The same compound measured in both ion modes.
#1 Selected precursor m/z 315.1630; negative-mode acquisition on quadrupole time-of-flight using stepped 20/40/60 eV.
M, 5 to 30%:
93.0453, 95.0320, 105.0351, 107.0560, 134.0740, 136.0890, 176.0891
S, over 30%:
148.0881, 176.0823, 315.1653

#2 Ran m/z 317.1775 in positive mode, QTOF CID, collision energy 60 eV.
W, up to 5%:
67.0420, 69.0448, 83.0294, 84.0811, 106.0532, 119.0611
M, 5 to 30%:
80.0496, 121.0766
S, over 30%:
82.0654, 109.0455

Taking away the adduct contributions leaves 316.1703 from 315.1630 as [M-H]-, 316.1702 from 317.1775 as [M+H]+.
Formula	C17H21FN4O
Fragments	from the [M-H]- precursor, 176.0823 C9H10N3O-; 148.0881 C8H10N3-; 95.0320 C6H4F-; 93.0453 C5H5N2-
Smiles	CN(Cc1ccccc1F)C(=O)CN1CCCC1c1ncc[nH]1
Name	N-[(2-fluorophenyl)methyl]-2-[2-(1H-imidazol-2-yl)pyrrolidin-1-yl]-N-methylacetamide
